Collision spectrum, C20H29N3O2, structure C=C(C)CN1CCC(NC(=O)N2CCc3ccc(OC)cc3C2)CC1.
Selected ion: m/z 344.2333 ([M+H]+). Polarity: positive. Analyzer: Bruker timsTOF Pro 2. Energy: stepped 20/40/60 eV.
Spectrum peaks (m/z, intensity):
181.1341[1.00] "C10H17N2O+" / 344.2339[0.60] "C20H30N3O2+" / 190.0868[0.22] "C11H12NO2+" / 138.1283[0.22] "C9H16N+" / 172.0761[0.16] "C11H10NO+" / 125.0715[0.15] "C6H9N2O+" / 175.0633[0.13] "C10H9NO2+"
